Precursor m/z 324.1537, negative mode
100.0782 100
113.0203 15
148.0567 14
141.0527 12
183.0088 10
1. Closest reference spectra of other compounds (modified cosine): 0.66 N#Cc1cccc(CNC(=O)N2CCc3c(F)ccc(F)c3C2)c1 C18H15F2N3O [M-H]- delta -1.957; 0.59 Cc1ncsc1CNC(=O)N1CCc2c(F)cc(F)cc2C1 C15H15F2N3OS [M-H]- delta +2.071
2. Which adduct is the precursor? [M-H]-
3. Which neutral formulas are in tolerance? C13H22F3N3O3 (-1.1 ppm), C16H21F2N3O2 (+2.4 ppm), C10H24ClN7O3 (-6.0 ppm), C15H23N3O5 (-8.6 ppm), C22H19N3 (+9.5 ppm); 30 CHNOPSFCl formulas within 10 ppm
4. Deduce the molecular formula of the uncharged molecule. C16H21F2N3O2
5. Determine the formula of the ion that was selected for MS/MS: C16H20F2N3O2-
6. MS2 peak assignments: 148.0567 C9H7FN-, 141.0527 C8H7F2-, 113.0203 C6H3F2-, 100.0782 C5H10NO-
7. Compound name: 3-[(5,8-difluoro-1,2,3,4-tetrahydroisoquinoline-2-carbonyl)amino]-N-propylpropanamide
8. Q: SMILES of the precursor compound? CCCNC(=O)CCNC(=O)N1CCc2c(F)ccc(F)c2C1
9. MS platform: Bruker timsTOF Pro 2
10. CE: 40 eV
11. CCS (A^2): 176.0
